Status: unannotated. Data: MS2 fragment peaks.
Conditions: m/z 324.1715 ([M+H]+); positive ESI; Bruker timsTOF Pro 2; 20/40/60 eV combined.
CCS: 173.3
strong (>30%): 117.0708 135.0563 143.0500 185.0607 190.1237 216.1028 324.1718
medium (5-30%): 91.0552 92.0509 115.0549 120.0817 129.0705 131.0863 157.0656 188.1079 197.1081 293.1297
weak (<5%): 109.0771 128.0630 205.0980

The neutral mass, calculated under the [M+H]+ assumption, is 324.1715 - 1.0073 = 323.1642 Da.
Accurate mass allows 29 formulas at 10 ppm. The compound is C19H21N3O2 (+2.6 ppm, 11 rings plus double bonds).
So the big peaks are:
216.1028 C13H14NO2+, loss of C6H8N2
190.1237 C12H16NO+, loss of C7H6N2O
185.0607 C12H9O2+, loss of C7H13N3
143.0500 C10H7O+, loss of C9H15N3O
135.0563 C7H7N2O+, loss of C12H15NO
Fragment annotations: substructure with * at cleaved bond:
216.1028 *C(=O)C1CCC(=O)N(C)C1c1ccccc1
190.1237 *C1CCC(=O)N(C)C1c1ccccc1
135.0563 *C(=O)NCc1cccnc1
In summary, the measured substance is c1(CNC(=O)C2CCC(=O)N(C)C2c2ccccc2)cccnc1, of composition C19H21N3O2.
Note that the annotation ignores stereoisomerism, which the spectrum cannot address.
